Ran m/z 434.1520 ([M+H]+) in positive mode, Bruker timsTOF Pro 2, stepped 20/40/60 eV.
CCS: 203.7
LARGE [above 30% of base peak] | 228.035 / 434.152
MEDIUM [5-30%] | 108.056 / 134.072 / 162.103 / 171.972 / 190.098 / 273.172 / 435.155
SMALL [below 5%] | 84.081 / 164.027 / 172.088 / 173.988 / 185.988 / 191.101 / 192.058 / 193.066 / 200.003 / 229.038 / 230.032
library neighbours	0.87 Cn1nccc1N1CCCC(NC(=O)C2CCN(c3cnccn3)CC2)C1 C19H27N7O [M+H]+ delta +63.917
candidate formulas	C21H25Cl2N5O (+2.6 ppm), C16H31Cl2FN3O3P (-3.9 ppm), C12H25F6N5OS2 (+9.8 ppm); 199 CHNOPSFCl formulas within 10 ppm
formula	C21H25Cl2N5O
rdbe	11
smiles	O=C(NC1CCCN(c2ccc(Cl)cc2Cl)C1)C1CCN(c2cnccn2)CC1
name	N-[1-(2,4-dichlorophenyl)piperidin-3-yl]-1-(pyrazin-2-yl)piperidine-4-carboxamide
